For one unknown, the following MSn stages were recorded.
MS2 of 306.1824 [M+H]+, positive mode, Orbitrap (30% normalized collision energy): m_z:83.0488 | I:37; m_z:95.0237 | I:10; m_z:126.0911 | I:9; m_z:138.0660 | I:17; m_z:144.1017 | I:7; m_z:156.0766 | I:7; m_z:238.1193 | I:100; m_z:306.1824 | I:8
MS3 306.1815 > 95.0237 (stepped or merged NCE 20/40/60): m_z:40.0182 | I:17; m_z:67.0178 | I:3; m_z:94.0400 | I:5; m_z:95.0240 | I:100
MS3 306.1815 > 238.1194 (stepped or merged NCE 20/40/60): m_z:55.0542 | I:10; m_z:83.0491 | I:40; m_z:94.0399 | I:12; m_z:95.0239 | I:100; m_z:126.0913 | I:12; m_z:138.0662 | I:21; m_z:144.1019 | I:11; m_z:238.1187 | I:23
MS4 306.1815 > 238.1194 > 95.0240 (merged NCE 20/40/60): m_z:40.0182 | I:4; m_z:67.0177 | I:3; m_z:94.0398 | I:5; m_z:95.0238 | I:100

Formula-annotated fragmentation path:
C16H24N3O3+ -(C12H21NO2)-> C4H3N2O+
C16H24N3O3+ -(C5H8)-> C11H16N3O3+ -(C7H13NO2)-> C4H3N2O+
Question: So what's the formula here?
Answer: C16H23N3O3
Question: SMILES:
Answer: O=C(c1ccnn1C1CCCC1)N1CCOCC12CCOC2
